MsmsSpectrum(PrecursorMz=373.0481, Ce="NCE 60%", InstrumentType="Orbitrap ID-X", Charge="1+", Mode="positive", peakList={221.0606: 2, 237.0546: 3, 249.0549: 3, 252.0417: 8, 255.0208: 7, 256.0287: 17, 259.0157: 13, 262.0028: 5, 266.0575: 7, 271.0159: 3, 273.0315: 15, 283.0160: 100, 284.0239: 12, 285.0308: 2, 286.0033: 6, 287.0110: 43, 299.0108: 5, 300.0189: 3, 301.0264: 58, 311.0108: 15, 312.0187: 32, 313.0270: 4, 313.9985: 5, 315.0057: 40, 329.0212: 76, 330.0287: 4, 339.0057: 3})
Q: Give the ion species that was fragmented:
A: [M+H]+
Q: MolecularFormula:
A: C19H13ClO6
Q: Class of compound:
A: Organoheterocyclic compounds > Benzopyrans > 1-benzopyrans
Q: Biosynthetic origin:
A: Polyketides; Xanthones
Q: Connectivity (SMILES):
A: C1=CC2c3c(cc4oc5ccc(Cl)c(OC)c5c(=O)c4c3OC)OC2O1
Q: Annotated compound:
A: Austocystin A
